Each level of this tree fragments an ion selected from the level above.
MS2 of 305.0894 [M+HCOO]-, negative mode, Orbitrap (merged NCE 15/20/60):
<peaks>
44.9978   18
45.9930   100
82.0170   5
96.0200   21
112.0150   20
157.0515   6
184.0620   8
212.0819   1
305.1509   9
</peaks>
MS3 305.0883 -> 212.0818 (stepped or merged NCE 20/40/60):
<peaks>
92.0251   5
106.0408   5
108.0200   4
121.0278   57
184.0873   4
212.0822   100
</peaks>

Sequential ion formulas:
C13H13N4O5- -(CH3NO4)-> C12H10N3O-
{"formula": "C12H12N4O3", "class": "Allyl-type 1,3-dipolar organic compounds / Organic nitro compounds", "smiles": "O=C(Cn1ccnc1[N+](=O)[O-])NCc1ccccc1", "name": "Benznidazole"}
